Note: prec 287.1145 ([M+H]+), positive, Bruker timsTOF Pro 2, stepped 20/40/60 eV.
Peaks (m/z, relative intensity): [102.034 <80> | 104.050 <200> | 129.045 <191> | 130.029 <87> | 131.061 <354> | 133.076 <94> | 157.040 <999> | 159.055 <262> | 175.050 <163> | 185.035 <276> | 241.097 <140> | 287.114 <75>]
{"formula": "C14H14N4O3", "smiles": "C=CCCC(=O)Nc1ccc(-n2cc(C(=O)O)nn2)cc1"}
